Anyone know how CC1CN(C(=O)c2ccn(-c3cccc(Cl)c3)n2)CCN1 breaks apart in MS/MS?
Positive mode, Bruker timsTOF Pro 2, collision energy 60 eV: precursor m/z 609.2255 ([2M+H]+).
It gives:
171.053 3
204.032 5 C10H7ClN3+
205.017 100 C10H6ClN2O+
248.059 68 C12H11ClN3O+
